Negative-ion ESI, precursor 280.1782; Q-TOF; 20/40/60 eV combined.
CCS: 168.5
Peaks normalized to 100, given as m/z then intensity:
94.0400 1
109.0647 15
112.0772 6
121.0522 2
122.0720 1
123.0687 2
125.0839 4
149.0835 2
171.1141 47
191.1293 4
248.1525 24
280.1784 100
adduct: [M-H]-
candidate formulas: C13H23N5O2 (+1.1 ppm), C10H24FN5O3 (-3.0 ppm), C8H24ClN9 (+4.1 ppm), C12H27NO6 (+5.8 ppm); 7 CHNOPSFCl formulas within 10 ppm
formula: C13H23N5O2
fragments: 248.1525 C12H18N5O-; 191.1293 C10H15N4-; 171.1141 C8H15N2O2-; 112.0772 C6H10NO-; 109.0647 C7H9O-
groups: amide, methoxy, tertiary amine, pyrrolidine
smiles: CCc1nc(CN2CCCC2(COC)C(=O)NC)n[nH]1
